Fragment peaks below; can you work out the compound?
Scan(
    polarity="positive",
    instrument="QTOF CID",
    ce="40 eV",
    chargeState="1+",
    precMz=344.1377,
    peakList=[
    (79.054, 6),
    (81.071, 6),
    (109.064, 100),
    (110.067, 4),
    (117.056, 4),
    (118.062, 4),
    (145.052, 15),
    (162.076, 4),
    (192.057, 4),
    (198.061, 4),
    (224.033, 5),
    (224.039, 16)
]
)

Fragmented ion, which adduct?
[M+Na]+
State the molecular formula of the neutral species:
C19H19N3O2
Can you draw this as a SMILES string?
c1ccc(COC)cc1C(=O)NCc1ccccc1-n1cccn1
